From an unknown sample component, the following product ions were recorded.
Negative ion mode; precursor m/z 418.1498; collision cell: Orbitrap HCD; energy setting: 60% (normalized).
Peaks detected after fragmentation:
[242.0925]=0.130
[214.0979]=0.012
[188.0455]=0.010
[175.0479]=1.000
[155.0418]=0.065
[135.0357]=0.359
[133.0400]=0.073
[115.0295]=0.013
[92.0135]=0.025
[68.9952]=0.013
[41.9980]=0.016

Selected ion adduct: [M-H]-. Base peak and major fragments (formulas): 242.0925 C13H12N3O2-. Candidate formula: C20H20F3N5O2. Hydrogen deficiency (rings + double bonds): 12. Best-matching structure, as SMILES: c1(-c2ccco2)cc(C(=O)N2CCCC(N(C)c3ncccc3C(F)(F)F)C2)n[nH]1.
